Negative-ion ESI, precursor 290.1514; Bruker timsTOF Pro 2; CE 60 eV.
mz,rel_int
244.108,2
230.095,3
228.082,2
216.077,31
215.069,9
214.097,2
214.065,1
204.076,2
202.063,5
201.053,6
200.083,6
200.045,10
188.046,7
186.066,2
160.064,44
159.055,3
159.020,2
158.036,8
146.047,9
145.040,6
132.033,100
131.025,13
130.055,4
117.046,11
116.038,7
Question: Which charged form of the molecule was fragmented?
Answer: [M-H]-
Question: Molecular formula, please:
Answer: C15H21N3O3
Question: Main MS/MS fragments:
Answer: 216.077 C11H10N3O2-, 160.064 C9H8N2O-, 132.033 C7H4N2O-
Question: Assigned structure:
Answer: CCN(CCOC)C(=O)c1ccc2c(c1)[nH]c(=O)n2CC
Question: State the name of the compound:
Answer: N,1-diethyl-N-(2-methoxyethyl)-2-oxo-2,3-dihydro-1H-1,3-benzodiazole-5-carboxamide
